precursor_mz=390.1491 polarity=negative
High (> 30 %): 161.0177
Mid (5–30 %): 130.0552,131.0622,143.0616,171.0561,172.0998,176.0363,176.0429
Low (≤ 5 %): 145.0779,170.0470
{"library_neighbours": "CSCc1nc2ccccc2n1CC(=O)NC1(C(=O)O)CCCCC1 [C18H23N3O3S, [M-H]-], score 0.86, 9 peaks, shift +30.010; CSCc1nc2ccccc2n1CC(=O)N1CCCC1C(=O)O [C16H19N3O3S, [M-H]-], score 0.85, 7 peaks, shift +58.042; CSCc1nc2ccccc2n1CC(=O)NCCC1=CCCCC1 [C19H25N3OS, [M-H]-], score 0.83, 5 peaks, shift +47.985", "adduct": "[M-H]-", "formula": "C19H25N3O4S", "smiles": "CSCc1nc2ccccc2n1CC(=O)N(CCC(=O)O)C1CCOCC1", "instrument": "Bruker timsTOF Pro 2", "collision_energy": "60 eV", "ccs": "204.8"}
